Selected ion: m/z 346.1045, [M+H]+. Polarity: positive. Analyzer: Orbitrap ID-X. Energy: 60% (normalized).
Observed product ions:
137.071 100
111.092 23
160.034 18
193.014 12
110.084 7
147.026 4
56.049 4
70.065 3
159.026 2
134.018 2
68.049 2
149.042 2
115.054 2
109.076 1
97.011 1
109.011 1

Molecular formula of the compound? C17H19N3OS2. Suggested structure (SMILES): Cc1nn(C)c(C)c1C(=O)NCCc1ccc(-c2cccs2)s1.
